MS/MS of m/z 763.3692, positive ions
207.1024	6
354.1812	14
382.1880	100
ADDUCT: [2M+H]+
FORMULA: C20H23N5O3
PRECURSOR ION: C40H47N10O6+
SMILES: CCCOc1ccc(C(=O)Nc2cc(-n3cnnn3)ccc2C)cc1OCC
NAME: 3-ethoxy-N-[2-methyl-5-(1H-1,2,3,4-tetrazol-1-yl)phenyl]-4-propoxybenzamide
INSTRUMENT: Bruker timsTOF Pro 2
COLLISION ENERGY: 20 eV
CCS: 286.0
